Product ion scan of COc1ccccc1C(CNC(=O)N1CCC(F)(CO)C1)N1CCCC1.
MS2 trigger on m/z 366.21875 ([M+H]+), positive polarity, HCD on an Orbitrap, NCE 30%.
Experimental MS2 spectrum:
strong (>30%): 146.06100 [C6H9FNO2+] 176.07057 [C10H10NO2+] 295.14548 [C15H20FN2O3+]
medium (5-30%): 150.09119 [C9H12NO+]
